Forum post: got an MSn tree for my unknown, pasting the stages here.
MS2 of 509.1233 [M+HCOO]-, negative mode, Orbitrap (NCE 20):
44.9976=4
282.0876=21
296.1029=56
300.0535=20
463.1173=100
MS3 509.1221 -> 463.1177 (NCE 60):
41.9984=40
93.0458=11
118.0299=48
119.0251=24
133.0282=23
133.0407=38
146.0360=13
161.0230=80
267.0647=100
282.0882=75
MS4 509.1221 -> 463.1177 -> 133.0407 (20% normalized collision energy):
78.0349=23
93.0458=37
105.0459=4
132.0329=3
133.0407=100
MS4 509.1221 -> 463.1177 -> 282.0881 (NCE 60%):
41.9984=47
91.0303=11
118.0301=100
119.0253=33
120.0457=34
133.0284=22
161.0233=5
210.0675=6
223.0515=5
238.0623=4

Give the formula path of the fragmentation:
C25H22ClN4O6- -(CH2O2)-> C24H20ClN4O4- -(C9H8ClNO)-> C15H12N3O3-
- Which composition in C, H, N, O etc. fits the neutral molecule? C24H21ClN4O4
- Report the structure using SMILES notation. COc1ccc(Cn2c(=O)c3ncccc3n(CC(=O)NCc3ccccc3Cl)c2=O)cc1
